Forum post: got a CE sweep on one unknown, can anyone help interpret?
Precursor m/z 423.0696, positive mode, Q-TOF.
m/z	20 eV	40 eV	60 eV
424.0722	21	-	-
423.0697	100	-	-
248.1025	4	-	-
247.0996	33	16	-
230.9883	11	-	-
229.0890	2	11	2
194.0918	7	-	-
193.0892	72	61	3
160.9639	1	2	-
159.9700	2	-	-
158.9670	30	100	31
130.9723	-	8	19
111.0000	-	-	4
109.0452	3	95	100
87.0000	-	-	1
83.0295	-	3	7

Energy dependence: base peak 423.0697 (C18H17ClFN4O3S+) at low CE -> 109.0452 (C7H6F+) at high CE.
Question: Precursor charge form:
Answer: [M+H]+
Question: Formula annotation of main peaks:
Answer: 230.9883 C9H8ClO3S+; 158.9670 C6H4ClOS+; 109.0452 C7H6F+
Question: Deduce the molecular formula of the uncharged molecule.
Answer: C18H16ClFN4O3S
Question: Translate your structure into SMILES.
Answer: c1(S(=O)(=O)CCC(=O)Nc2ncn(Cc3cccc(F)c3)n2)ccc(Cl)cc1
Question: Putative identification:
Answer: 3-(4-chlorobenzenesulfonyl)-N-{1-[(3-fluorophenyl)methyl]-1H-1,2,4-triazol-3-yl}propanamide
